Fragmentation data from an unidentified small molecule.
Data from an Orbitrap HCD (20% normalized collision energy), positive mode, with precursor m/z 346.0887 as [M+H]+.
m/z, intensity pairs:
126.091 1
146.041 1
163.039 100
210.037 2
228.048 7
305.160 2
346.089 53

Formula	C15H14F3NO5
Rdbe	8
Name	1-(2,3-dihydro-1,4-benzodioxine-6-carbonyl)-3-(trifluoromethyl)pyrrolidine-3-carboxylic acid
Smiles	C1N(C(=O)c2ccc3c(c2)OCCO3)CCC1(C(=O)O)C(F)(F)F
